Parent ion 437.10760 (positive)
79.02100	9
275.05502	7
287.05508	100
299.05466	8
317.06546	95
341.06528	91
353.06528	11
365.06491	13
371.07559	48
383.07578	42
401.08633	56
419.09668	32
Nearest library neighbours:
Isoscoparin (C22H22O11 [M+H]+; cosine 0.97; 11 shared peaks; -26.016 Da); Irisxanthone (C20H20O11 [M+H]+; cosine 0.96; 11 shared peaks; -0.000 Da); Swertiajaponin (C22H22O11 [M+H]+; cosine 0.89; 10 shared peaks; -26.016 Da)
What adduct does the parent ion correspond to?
[M+H]+
Best-fit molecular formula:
C20H20O11
Main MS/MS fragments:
419.09668 C20H19O10+; 401.08633 C20H17O9+; 383.07578 C20H15O8+; 371.07559 C19H15O8+; 365.06491 C20H13O7+; 341.06528 C18H13O7+; 317.06546 C16H13O7+; 287.05508 C15H11O6+
Natural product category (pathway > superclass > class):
Shikimates and Phenylpropanoids / Xanthones
Q: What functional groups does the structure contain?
phenol; alcohol; methoxy; benzene ring
Propose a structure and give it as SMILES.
COc1cc2c(=O)c3c(O)c(C4OC(CO)C(O)C(O)C4O)c(O)cc3oc2cc1O
Identified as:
7-O-Methylmangiferin
Which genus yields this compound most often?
Polygala
MS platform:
Orbitrap ID-X
Collision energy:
NCE 20%
